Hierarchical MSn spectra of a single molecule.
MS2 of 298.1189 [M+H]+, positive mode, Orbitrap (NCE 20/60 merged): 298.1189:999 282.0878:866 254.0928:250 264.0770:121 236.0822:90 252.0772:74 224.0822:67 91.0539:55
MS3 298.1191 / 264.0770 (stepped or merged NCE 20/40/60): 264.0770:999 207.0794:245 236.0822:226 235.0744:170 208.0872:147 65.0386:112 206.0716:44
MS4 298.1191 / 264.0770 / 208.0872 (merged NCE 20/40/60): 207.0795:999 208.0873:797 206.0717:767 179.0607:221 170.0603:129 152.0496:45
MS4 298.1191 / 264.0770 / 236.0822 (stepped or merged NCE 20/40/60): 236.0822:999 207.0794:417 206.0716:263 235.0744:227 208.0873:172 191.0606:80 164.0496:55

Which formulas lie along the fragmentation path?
C16H16N3O3+, minus CH6O gives C15H10N3O2+, minus C2O2 gives C13H10N3+
C16H16N3O3+, minus CH6O gives C15H10N3O2+, minus CO gives C14H10N3O+
Formula:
C16H15N3O3
Give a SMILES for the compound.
n1cnc(Nc2cccc(O)c2)c2cc(OC)c(OC)cc12
Compound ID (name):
whi-p180
